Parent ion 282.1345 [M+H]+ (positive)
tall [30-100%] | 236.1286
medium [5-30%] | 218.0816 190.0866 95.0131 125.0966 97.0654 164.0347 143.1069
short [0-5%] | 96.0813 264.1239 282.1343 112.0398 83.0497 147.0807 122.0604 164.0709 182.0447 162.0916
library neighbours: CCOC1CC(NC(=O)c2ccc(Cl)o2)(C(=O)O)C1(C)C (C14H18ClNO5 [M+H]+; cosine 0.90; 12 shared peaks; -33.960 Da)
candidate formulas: C15H15N5O (-1.6 ppm), C14H19NO5 (+3.2 ppm), C12H21F2NO2S (+4.0 ppm), C11H23NO5S (-8.8 ppm); 17 CHNOPSFCl formulas within 10 ppm
formula: C14H19NO5
precursor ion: C14H20NO5+
name: 3-ethoxy-1-(furan-2-amido)-2,2-dimethylcyclobutane-1-carboxylic acid
smiles: CCOC1CC(NC(=O)c2ccco2)(C(=O)O)C1(C)C
instrument: Bruker timsTOF Pro 2
collision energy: 20 eV
ccs: 160.9
